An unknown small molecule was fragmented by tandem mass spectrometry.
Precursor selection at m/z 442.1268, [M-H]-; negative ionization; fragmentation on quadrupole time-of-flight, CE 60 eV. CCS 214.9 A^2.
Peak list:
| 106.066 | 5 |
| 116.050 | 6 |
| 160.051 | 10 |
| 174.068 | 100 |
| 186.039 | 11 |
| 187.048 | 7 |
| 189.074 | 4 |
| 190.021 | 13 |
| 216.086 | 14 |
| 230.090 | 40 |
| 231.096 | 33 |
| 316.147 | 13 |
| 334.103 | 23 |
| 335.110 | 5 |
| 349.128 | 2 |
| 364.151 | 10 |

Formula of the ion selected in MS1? C22H24N3O3S2-
Which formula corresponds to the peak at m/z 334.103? C19H16N3OS-
So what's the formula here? C22H25N3O3S2
Total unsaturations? 12
What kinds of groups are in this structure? amide, aniline nitrogen, sulfonamide, benzene ring, thiazole
Structure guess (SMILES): CCC(C)c1ccc(-c2csc(NC(=O)c3ccccc3N(C)S(C)(=O)=O)n2)cc1
